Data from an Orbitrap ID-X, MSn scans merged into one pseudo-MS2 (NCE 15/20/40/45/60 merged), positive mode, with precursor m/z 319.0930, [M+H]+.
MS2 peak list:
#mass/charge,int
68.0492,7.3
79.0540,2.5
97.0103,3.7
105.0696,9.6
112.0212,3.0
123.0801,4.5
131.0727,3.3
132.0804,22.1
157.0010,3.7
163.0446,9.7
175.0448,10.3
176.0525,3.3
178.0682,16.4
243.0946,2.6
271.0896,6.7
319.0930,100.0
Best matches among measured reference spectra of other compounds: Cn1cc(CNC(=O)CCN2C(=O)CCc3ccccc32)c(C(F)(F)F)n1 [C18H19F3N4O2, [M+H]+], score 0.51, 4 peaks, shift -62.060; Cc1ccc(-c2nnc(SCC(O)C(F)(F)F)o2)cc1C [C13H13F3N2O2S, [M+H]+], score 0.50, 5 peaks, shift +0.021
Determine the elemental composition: C16H18N2OS2
Which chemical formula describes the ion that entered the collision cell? C16H19N2OS2+
Which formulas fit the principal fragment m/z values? 271.0896 C15H15N2OS+, 105.0696 C8H9+
Total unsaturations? 9
SMILES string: c12c(nc(SC)n(-c3cc(C)cc(C)c3)c1=O)CC(C)S2
